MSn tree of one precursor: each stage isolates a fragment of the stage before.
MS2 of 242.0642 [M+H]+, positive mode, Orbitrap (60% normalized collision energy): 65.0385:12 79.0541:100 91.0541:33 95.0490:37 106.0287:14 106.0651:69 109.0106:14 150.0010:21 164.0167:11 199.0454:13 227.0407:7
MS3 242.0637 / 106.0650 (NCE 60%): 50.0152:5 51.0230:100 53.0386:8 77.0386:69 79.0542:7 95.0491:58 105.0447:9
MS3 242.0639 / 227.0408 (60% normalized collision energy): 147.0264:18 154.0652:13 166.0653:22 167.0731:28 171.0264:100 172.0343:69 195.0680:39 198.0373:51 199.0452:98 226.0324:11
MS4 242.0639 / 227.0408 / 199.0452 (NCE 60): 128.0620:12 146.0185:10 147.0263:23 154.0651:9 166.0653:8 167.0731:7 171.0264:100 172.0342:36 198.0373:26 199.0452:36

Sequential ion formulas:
C14H12NOS+, minus CH3 gives C13H9NOS+, minus CO gives C12H9NS+
{"formula": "C14H11NOS", "smiles": "Cc1ccc(-n2sc3ccccc3c2=O)cc1", "name": "PBIT"}
